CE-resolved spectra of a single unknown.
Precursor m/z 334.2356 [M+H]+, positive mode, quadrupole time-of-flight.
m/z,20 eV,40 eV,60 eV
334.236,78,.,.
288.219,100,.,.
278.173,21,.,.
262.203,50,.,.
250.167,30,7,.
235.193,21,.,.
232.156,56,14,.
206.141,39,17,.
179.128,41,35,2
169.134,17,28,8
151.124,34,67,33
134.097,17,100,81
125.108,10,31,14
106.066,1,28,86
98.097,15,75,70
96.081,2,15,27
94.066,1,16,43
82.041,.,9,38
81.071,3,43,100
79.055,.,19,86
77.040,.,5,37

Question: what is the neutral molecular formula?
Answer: C16H27N7O
Question: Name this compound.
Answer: {1-[(1R,2S)-2-{[(1-tert-butyl-1H-1,2,3-triazol-4-yl)methyl]amino}cyclohexyl]-1H-1,2,3-triazol-4-yl}methanol
Question: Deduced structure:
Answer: C1CCC(NCc2cn(C(C)(C)C)nn2)C(n2cc(CO)nn2)C1
